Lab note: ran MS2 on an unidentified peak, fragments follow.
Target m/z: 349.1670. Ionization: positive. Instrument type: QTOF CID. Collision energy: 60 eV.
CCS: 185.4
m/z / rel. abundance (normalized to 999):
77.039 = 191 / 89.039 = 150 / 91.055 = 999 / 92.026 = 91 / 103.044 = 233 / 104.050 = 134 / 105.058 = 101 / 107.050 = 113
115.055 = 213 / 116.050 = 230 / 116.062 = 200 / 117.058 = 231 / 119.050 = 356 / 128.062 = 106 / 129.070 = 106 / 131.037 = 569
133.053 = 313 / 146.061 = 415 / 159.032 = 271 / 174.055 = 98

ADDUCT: [M+H]+
NEUTRAL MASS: 348.1586
PRECURSOR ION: C20H21N4O2+
FRAGMENTS: 146.061 C9H8NO+; 133.053 C6H5N4+; 131.037 C6H3N4+; 117.058 C8H7N+; 91.055 C7H7+
DIAGNOSTIC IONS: 91.055 = benzyl/tropylium, 77.039 = phenyl
FORMULA: C20H20N4O2
RDBE: 13
GROUPS: amide; methoxy; benzene ring
SMILES: COc1cccc(-n2cc(C(=O)N3CCC3Cc3ccccc3)nn2)c1
